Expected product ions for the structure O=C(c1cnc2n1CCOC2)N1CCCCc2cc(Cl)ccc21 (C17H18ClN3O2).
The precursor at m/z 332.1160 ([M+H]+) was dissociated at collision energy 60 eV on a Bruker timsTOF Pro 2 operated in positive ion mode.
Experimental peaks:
81.046 8 C4H5N2+
93.045 5 C5H5N2+
95.061 8 C5H7N2+
102.034 17 C7H4N+
111.001 3 C6H4Cl+
121.040 23 C6H5N2O+
124.063 4
130.066 5 C9H8N+
138.011 14 C7H5ClN+
144.081 6 C10H10N+
145.089 8 C10H11N+
152.027 5 C8H7ClN+
152.063 4
153.066 3 C7H9N2O2+
162.011 12 C9H5ClN+
164.027 7 C9H7ClN+
165.069 3
166.006 100 C8H5ClNO+
180.021 6 C9H7ClNO+
180.058 7 C10H11ClN+
CCS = 178.8
